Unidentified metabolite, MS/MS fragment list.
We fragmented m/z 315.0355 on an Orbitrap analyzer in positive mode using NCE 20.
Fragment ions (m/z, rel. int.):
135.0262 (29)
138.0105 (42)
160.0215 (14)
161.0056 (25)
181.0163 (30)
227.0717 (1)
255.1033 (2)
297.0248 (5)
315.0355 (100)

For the [M+H]+ case the neutral comes to 315.0355 - 1.0073 = 314.0282 Da.
Formula: C16H11ClN2OS, +0.5 ppm, RDBE 12 (one of 44 candidates at 5 ppm).
Going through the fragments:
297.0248 C16H10ClN2S+, loss of water (H2O)
181.0163 C8H6ClN2O+, loss of C8H6S
161.0056 C9H5OS+, loss of C7H7ClN2
160.0215 C9H6NS+, loss of C7H6ClNO
138.0105 C7H5ClN+, loss of C9H7NOS
135.0262 C8H7S+, loss of C8H5ClN2O
The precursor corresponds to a C16H11ClN2OS species with structure O=C(NN=Cc1cccc(Cl)c1)c1csc2ccccc12.
